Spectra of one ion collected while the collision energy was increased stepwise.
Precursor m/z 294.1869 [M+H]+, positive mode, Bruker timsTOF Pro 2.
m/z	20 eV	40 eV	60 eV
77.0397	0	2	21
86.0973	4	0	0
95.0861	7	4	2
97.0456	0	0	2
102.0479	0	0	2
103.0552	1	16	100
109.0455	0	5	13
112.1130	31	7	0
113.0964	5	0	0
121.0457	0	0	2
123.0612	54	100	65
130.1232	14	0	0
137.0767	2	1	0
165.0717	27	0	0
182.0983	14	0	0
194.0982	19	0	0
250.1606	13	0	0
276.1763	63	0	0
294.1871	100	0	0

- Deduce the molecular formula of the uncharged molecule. C17H24FNO2
- Structure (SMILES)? CC1CC(CNC(=O)CC(C)c2ccc(F)cc2)C(C)O1
